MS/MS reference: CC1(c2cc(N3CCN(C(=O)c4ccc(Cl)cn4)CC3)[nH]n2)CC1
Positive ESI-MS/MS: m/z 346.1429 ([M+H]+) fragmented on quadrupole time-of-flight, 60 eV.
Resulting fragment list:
strong (>30%): 111.995 [C5H3ClN+]
medium (5-30%): 76.019 [C5H2N+] 139.006 [C6H4ClN2+] 139.990 [C6H3ClNO+] 164.119
weak (<5%): 110.072 [C5H8N3+] 122.072 [C6H8N3+] 130.006 183.033 [C8H8ClN2O+]
